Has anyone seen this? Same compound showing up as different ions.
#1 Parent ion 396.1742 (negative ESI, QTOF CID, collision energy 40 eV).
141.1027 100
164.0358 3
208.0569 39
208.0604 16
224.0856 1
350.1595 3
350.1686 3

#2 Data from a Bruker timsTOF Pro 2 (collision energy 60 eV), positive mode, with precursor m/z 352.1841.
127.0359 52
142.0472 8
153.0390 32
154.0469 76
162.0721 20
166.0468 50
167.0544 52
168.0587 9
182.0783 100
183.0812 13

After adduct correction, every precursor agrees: 351.1760 from 396.1742 as [M+HCOO]-; 351.1768 from 352.1841 as [M+H]+.
{"formula": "C18H23F2N3O2", "fragments": "from the [M+H]+ precursor, 182.0783 C10H10F2N+, 167.0544 C9H7F2N+, 166.0468 C9H6F2N+, 154.0469 C8H6F2N+, 127.0359 C7H5F2+", "smiles": "CC(=O)NC1CCCN(C(=O)CN2CCCc3cc(F)c(F)cc32)C1"}
